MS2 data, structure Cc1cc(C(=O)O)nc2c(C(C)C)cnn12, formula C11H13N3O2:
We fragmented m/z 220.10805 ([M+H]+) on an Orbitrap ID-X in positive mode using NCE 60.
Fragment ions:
# intense
66.03361; 93.04454; 131.06028; 132.06809; 146.07117 [C8H8N3+]; 147.09161; 158.07121 [C9H8N3+]; 159.07909 [C9H9N3+]
# moderate
79.05397; 80.04925; 119.06023; 134.07120 [C7H8N3+]
